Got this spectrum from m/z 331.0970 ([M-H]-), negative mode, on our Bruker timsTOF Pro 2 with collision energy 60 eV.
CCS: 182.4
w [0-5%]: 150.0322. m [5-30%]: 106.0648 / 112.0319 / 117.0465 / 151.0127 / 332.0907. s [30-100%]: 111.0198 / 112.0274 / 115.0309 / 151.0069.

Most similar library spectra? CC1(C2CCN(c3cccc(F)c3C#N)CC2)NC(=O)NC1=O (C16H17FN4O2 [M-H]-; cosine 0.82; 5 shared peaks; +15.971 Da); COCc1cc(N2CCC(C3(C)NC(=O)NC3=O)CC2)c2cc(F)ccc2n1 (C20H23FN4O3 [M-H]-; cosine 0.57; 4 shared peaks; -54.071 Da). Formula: C16H17ClN4O2. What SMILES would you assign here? CC1(C2CCN(c3c(Cl)cccc3C#N)CC2)NC(=O)NC1=O.
